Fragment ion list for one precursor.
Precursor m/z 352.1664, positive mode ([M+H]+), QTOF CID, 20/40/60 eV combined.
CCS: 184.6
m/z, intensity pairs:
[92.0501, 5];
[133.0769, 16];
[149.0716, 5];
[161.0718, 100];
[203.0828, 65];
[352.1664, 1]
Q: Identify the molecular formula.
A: C20H21N3O3
Q: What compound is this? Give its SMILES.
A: c12ccccc1N(C(=O)CCn1c(=O)n(C)c3ccccc31)C(C)CO2
